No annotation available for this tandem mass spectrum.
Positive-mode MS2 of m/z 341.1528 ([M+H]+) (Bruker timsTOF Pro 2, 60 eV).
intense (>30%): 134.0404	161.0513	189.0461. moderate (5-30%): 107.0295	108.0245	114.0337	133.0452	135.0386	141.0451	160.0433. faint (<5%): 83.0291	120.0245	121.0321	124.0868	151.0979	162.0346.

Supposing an [M+H]+ ion, M works out to 341.1528 - 1.0073 = 340.1455 Da.
Elemental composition C17H17FN6O (+2.2 ppm, RDBE 12), picked from 59 formulas within 10 ppm.
Peak-by-peak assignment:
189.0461 C10H6FN2O+, loss of C7H12N4
161.0513 C9H6FN2+, loss of C8H12N4O
141.0451 C9H5N2+, loss of C8H13FN4O
134.0404 C8H5FN+, loss of C9H13N5O
107.0295 C7H4F+, loss of C10H14N6O
The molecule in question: 1-(4-{3-ethyl-5H,6H,7H,8H-[1,2,4]triazolo[4,3-a]pyrazine-7-carbonyl}-2-fluorophenyl)-1H-pyrazole (C17H17FN6O), SMILES CCc1nnc2n1CCN(C(=O)c1ccc(-n3cccn3)c(F)c1)C2.
